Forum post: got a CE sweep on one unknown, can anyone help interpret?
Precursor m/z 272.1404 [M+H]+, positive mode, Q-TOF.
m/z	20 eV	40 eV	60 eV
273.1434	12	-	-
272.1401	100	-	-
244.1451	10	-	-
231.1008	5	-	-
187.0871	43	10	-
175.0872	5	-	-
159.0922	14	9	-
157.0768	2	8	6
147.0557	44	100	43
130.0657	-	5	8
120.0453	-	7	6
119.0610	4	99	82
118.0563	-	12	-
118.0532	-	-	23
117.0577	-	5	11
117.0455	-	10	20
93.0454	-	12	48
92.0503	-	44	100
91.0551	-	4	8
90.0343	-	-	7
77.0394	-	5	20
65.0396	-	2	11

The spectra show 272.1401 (C15H18N3O2+) as the strongest signal at low energy, with 92.0503 (C6H6N+) taking its place at high energy.
1. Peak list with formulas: 244.1451 C14H18N3O+; 187.0871 C11H11N2O+; 147.0557 C8H7N2O+; 119.0610 C7H7N2+; 118.0532 C7H6N2+; 117.0455 C7H5N2+; 93.0454 C5H5N2+; 92.0503 C6H6N+
2. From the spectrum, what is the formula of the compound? C15H17N3O2
3. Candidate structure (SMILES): C=CCN(CC=C)C(=O)Cn1ccc(-c2ccco2)n1
